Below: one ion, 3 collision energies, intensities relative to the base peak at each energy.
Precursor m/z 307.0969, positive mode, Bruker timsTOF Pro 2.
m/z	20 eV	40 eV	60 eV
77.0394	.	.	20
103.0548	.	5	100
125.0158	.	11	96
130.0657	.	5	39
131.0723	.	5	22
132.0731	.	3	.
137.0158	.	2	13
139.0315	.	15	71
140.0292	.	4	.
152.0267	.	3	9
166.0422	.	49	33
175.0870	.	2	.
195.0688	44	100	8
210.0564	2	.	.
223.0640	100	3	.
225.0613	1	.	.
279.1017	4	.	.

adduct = [M+H]+
formula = C14H15ClN4O2
smiles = Cc1noc(CN2CCNC(=O)C2c2ccccc2Cl)n1
